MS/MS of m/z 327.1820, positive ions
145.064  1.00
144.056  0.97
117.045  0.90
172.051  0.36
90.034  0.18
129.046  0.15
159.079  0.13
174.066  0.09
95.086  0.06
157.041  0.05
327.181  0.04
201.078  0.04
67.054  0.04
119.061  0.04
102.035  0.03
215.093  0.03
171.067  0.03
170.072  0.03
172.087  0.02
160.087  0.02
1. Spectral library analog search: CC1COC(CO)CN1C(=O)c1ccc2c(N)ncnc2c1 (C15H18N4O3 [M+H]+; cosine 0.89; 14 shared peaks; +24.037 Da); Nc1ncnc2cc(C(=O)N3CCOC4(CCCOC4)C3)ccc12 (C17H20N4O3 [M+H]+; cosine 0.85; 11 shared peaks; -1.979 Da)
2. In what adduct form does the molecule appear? [M+H]+
3. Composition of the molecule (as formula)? C18H22N4O2
4. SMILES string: Nc1ncnc2cc(C(=O)N3CCOCC4(CCCC4)C3)ccc12
5. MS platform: Bruker timsTOF Pro 2
6. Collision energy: 60 eV
7. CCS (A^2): 183.9
